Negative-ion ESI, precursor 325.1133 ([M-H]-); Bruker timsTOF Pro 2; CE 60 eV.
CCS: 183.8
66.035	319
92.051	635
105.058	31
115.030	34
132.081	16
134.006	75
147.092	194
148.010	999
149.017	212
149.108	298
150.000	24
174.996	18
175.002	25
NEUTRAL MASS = 326.1201
FORMULA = C17H18N4OS
PRECURSOR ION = C17H17N4OS-
FRAGMENTS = 149.108 C9H13N2-; 149.017 C7H5N2S-; 148.010 C7H4N2S-; 147.092 C9H11N2-; 134.006 C7H4NS-; 105.058 C7H7N-; 92.051 C6H6N-; 66.035 C4H4N-
SMILES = O=C(Nc1nc2ccccc2s1)N1CCC(n2cccc2)CC1
